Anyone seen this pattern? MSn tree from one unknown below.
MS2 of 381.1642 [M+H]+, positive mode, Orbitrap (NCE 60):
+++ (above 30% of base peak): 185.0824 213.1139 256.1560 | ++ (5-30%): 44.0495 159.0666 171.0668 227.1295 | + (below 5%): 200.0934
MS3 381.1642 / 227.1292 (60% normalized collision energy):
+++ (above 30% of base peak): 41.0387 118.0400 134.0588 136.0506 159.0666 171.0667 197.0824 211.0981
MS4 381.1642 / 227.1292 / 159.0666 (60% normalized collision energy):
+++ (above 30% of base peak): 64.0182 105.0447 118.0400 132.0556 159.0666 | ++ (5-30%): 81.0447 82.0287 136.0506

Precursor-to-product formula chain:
C17H20F3N6O+, minus C4H5F3N2O gives C13H15N4+, minus C5H8 gives C8H7N4+
1. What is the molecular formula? C17H19F3N6O
2. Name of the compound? Upadacitinib
3. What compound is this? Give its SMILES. CCC1CN(C(=O)NCC(F)(F)F)CC1c1cnc2cnc3[nH]ccc3n12
